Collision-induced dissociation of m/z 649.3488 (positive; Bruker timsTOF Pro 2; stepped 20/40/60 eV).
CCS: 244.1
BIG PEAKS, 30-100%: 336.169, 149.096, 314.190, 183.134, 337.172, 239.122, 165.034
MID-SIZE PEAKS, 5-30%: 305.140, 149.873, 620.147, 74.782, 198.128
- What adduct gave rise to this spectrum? [2M+Na]+
- Provide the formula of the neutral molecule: C18H23N3O2
- Known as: N-[1-(2-ethoxyphenyl)ethyl]-4H,5H,6H,7H-pyrazolo[1,5-a]pyridine-3-carboxamide
- Elucidated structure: CC(NC(=O)c1cnn2c1CCCC2)c1ccccc1OCC
